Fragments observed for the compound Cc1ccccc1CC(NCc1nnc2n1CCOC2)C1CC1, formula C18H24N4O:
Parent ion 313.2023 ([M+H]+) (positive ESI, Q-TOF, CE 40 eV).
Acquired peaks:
high, >30%: [105.070; 126.067]
mid, 5-30%: [138.067; 155.093; 110.061; 82.041]
low, <5%: [103.055; 79.055; 77.039; 159.117]
CCS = 175.0
